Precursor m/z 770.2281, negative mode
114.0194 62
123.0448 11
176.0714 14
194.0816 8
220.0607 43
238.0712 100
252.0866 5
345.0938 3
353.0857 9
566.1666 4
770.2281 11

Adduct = [M-H]-
Formula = C37H41NO17
Fragments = 353.0857 C16H17O9-; 252.0866 C12H14NO5-; 238.0712 C11H12NO5-; 220.0607 C11H10NO4-; 194.0816 C10H12NO3-; 176.0714 C10H10NO2-; 123.0448 C7H7O2-; 114.0194 C4H4NO3-
Groups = carboxylic acid; ester; amide; phenol; alcohol; methoxy; glycoside
Smiles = c1c(OC)cc(C)c(C(=O)Oc2cc(C)c(C(=O)Oc3cc(C)c(C(=O)NC(C)C(=O)O)c(O)c3)c(OC3OC(CO)C(O)C(O)C3OC(C)=O)c2)c1OC
Name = Amidepsine H
Instrument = Orbitrap ID-X
Collision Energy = NCE 20%
